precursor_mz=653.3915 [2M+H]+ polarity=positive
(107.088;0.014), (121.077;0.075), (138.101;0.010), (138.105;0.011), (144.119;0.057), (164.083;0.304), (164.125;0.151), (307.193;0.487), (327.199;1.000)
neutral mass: 326.1918
formula: C16H24F2N4O
precursor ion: C32H49F4N8O2+
name: 1-[2-(4,4-difluorocyclohexyl)ethyl]-3-(4,5,6,7-tetrahydro-1H-indazol-6-yl)urea
smiles: O=C(NCCC1CCC(F)(F)CC1)NC1CCc2cn[nH]c2C1
instrument: Bruker timsTOF Pro 2
collision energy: 40 eV
ccs: 243.8
